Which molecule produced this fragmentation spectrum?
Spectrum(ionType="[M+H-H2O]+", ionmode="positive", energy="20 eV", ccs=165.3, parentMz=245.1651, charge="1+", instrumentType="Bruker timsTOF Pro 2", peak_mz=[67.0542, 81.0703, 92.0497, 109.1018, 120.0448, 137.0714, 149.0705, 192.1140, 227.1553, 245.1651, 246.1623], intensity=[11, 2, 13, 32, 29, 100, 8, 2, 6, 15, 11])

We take [M+H-H2O]+, so the intact neutral weighs 245.1651 + 17.0033 = 262.1684 Da.
Neutral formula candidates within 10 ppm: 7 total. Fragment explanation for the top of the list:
C15H22N2O2 +1.0 ppm, 94%
C12H23FN2O3 -3.4 ppm, 24%
C13H27O3P -5.3 ppm, 24%
C14H27ClO2 -6.0 ppm, 24%
C8H19FN8O +6.9 ppm, 31%
Checked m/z 227.1553 again - fits C15H19N2+ under C15H22N2O2, nothing fits under C8H19FN8O.
Most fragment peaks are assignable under C15H22N2O2, so it is kept (+1.0 ppm, RDBE 6).
Diagnostic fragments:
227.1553 C15H19N2+, loss of water (H2O)
149.0705 C8H9N2O+, loss of C7H12
137.0714 C7H9N2O+, loss of C8H12
120.0448 C7H6NO+, loss of C8H15N
109.1018 C8H13+, loss of C7H8N2O
92.0497 C6H6N+, loss of C9H15NO
67.0542 C5H7+, loss of C10H14N2O
Fragment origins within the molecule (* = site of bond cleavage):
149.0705 *CNC(=O)c1cccc(C)n1
137.0714 *NC(=O)c1cccc(C)n1
120.0448 *C(=O)c1cccc(C)n1
109.1018 *CC1(*)CCCCCC1
Compound: Cc1cccc(C(=O)NCC2(O)CCCCCC2)n1; Formula: C15H22N2O2
